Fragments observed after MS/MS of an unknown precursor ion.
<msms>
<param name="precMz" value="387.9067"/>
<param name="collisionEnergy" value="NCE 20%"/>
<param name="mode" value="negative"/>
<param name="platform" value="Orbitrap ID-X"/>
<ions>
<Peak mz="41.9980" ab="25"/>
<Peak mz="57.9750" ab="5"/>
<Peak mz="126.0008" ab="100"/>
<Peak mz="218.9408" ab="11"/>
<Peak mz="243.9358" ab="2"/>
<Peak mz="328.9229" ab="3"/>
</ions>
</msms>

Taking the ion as [M-H]-, the neutral mass is 387.9067 + 1.0073 = 388.9140 Da.
Allowing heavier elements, C11H8IN3OS2 fits at -3.5 ppm (RDBE 9).
My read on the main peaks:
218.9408 C5H4IN2-, loss of C6H3NOS2
126.0008 C5H4NOS-, loss of C6H3IN2S
57.9750 CNS-, loss of C10H7IN2OS
41.9980 CNO-, loss of C10H7IN2S2; cyanate
Which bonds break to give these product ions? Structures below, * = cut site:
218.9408 *Nc1ccc(I)cn1
126.0008 *NC(=O)c1cccs1
So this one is N-[(5-iodopyridin-2-yl)carbamothioyl]thiophene-2-carboxamide, C11H8IN3OS2, with SMILES O=C(NC(=S)Nc1ccc(I)cn1)c1cccs1.
